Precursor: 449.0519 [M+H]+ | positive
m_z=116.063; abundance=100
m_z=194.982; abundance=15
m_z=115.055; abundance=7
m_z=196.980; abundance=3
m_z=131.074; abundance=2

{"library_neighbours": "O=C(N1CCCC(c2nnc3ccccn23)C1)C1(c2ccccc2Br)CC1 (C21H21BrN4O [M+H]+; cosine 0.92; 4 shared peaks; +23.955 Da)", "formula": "C20H21BrN2O3S", "fragments": "116.063 C9H8+, 115.055 C9H7+", "smiles": "CS(=O)(=O)N1CCN(C(=O)C2(c3cccc(Br)c3)CC2)Cc2ccccc21", "instrument": "Bruker timsTOF Pro 2", "collision_energy": "40 eV", "ccs": "189.6"}
